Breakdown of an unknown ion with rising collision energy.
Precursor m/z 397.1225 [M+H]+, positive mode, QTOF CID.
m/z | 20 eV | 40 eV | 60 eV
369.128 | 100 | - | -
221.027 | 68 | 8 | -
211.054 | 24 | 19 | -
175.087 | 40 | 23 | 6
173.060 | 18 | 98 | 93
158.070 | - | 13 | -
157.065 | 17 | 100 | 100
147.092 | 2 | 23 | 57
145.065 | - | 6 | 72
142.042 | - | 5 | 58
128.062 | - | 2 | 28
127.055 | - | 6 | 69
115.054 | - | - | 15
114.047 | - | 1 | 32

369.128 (C20H21N2O3S+) rules the low-energy spectrum, and 157.065 (C11H9O+) rules the high-energy one.
Fragments	369.128 C20H21N2O3S+; 221.027 C11H9O3S+; 175.087 C10H11N2O+; 157.065 C11H9O+; 147.092 C9H11N2+; 145.065 C10H9O+; 142.042 C10H6O+; 128.062 C10H8+
Formula	C21H20N2O4S
Smiles	COc1ccc(S(=O)(=O)N2CCNC(=O)C2c2ccccc2)c2ccccc12
Name	4-[(4-methoxynaphthalen-1-yl)sulfonyl]-3-phenylpiperazin-2-one
